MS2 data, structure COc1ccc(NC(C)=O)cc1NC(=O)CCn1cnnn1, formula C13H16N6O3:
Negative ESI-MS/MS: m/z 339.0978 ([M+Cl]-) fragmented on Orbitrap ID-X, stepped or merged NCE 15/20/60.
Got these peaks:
Tall [above 30% of base peak]: [69.020 [CHN4-], 164.058, 303.121 [C13H15N6O3-]]
Medium [5-30%]: [179.082, 275.114]
Short [below 5%]: [339.098]
